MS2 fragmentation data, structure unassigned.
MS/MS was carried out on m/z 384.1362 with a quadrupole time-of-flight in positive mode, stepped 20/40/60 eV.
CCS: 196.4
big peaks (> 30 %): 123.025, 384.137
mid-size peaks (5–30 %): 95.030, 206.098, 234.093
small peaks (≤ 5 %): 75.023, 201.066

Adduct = [M+H]+
Precursor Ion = C20H19FN3O4+
Fragments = 234.093 C13H13FNO2+, 206.098 C12H13FNO+, 123.025 C7H4FO+, 95.030 C6H4F+
Formula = C20H18FN3O4
Rdbe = 13
Smiles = c1(C(=O)N2CCC(C(=O)Nc3ccc4oc(=O)[nH]c4c3)CC2)ccc(F)cc1
